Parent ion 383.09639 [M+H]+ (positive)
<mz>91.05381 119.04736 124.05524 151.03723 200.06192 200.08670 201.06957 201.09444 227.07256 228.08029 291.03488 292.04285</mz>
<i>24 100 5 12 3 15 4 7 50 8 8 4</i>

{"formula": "C19H15FN4O2S", "diagnostic_ions": "91.05381 = benzyl/tropylium", "smiles": "O=S(=O)(c1ccc2nncn2c1)N(Cc1ccccc1)c1cccc(F)c1", "name": "N-BENZYL-N-(3-FLUOROPHENYL)-[1,2,4]TRIAZOLO[4,3-A]PYRIDINE-6-SULFONAMIDE", "instrument": "Orbitrap ID-X", "collision_energy": "60% (normalized)"}
